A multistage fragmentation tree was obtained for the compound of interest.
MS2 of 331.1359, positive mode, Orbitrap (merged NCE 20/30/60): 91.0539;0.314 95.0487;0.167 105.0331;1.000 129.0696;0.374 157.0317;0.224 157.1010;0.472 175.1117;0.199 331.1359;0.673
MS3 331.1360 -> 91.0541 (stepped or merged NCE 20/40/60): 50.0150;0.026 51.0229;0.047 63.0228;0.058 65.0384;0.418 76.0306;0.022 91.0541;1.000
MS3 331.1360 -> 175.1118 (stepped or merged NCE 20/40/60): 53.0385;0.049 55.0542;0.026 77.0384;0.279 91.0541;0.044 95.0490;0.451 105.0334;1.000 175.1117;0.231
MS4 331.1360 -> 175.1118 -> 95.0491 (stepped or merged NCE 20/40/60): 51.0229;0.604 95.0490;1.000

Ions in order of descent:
C19H23O3S+ -(C12H16O3S)-> C7H7+
C19H23O3S+ -(C7H8O2S)-> C12H15O+ -(C6H8)-> C6H7O+
ADDUCT: [M+H]+
FORMULA: C19H22O3S
SMILES: c1cc(S(=O)(=O)CCCCCC(=O)c2ccccc2)ccc1C
NAME: 6-[(4-methylphenyl)sulfonyl]-1-phenyl-1-hexanone
